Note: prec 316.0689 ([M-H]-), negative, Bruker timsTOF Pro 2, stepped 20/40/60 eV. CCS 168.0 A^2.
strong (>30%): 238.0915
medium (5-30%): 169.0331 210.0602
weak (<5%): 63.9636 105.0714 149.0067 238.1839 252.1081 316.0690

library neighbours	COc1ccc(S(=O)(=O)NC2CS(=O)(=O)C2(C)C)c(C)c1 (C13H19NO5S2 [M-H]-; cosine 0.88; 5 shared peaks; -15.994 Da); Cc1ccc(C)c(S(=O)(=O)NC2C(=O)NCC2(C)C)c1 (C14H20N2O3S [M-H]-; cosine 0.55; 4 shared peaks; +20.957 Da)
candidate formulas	C13H19NO4S2 (+2.0 ppm), C10H15ClF3N3O3 (+2.4 ppm), C14H12FN5OS (+4.8 ppm), C11H18F3NO2S2 (+9.7 ppm); 58 CHNOPSFCl formulas within 10 ppm
formula	C13H19NO4S2
precursor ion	C13H18NO4S2-
groups	sulfone; sulfonamide; benzene ring
smiles	CCc1ccccc1S(=O)(=O)NC1CS(=O)(=O)C1(C)C
